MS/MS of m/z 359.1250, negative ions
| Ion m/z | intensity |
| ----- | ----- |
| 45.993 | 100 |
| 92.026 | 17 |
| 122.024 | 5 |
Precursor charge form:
[M-H]-
Exact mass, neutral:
360.1321
Formula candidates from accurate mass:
C18H20N2O6 (+0.4 ppm), C10H22ClFN6O5 (-0.4 ppm), C13H21ClN6O4 (+2.8 ppm), C10H18FN10O2P (-3.6 ppm); 48 CHNOPSFCl formulas within 5 ppm
Predicted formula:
C18H20N2O6
Product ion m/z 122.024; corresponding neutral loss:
C12H15NO4
What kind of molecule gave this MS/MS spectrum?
Organoheterocyclic compounds > Pyridines and derivatives > Hydropyridines
Which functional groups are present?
ester, methoxy, nitro, benzene ring
Putative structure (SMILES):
CCOC(=O)C1=C(C)NC(C)=C(C(=O)OC)C1c1cccc([N+](=O)[O-])c1
Title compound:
nitrendipine
Instrument:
Orbitrap ID-X
CE:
NCE 60
